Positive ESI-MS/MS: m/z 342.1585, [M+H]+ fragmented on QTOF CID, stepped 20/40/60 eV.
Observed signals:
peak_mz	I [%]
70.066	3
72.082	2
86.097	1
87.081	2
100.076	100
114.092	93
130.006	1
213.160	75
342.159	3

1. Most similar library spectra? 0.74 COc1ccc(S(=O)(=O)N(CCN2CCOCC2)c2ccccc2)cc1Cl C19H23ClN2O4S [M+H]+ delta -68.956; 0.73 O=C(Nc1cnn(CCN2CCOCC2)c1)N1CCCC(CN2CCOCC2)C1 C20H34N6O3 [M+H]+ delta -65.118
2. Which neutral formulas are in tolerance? C13H25ClFN3O4 (-1.6 ppm), C16H24ClN3O3 (+1.8 ppm), C17H19N5O3 (+7.1 ppm), C9H20F5N5O3 (+7.6 ppm); 43 CHNOPSFCl formulas within 10 ppm
3. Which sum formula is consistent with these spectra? C16H24ClN3O3
4. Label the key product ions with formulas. 213.160 C11H21N2O2+; 114.092 C6H12NO+; 100.076 C5H10NO+
5. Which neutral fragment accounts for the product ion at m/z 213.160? C5H4ClNO
6. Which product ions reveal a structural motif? 100.076 = methylene-morpholinium
7. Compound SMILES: CCC(C)(COc1ncccc1Cl)NC(=O)C1COCCN1C
8. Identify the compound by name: N-{1-[(3-chloropyridin-2-yl)oxy]-2-methylbutan-2-yl}-4-methylmorpholine-3-carboxamide
